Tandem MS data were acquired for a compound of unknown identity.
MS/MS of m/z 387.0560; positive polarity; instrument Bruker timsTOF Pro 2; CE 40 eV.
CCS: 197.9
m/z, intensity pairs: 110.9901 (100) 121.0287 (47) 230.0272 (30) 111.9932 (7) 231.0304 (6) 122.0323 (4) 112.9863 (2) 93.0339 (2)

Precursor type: [M+H]+. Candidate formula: C19H15ClN2O3S. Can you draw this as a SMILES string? COc1ccc(Cl)cc1NC(=O)c1ccc(NC(=O)c2cccs2)cc1.
